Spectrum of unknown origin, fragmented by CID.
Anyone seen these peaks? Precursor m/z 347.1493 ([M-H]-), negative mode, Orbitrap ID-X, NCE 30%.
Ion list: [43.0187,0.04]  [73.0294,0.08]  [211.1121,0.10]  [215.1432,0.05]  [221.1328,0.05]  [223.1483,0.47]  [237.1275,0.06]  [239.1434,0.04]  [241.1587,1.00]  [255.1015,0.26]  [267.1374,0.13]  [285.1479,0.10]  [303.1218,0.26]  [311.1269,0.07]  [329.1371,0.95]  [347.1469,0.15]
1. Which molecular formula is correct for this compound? C19H24O6
2. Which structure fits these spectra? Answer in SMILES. C=C1CC23CC1CCC2C12OC(=O)C(C)(C(O)CC1O)C2C3C(=O)O
3. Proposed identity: Gibberellin A54
